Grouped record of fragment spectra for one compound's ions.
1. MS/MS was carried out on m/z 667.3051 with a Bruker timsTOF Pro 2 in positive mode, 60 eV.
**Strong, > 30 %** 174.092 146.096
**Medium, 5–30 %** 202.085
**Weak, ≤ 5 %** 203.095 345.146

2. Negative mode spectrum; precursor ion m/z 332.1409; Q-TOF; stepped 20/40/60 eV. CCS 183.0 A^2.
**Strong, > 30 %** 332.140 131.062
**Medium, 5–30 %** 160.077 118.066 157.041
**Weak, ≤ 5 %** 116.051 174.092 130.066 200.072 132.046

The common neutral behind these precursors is 333.1489 from 667.3051 as [2M+H]+, 333.1482 from 332.1409 as [M-H]-.
- Suggest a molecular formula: C20H19N3O2
- Product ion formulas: from the [2M+H]+ precursor, 202.085 C12H12NO2+; 174.092 C11H12NO+; 146.096 C10H12N+
- Structure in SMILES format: Cc1ccc(C#N)cc1NC(=O)CN1C(=O)CCCc2ccccc21
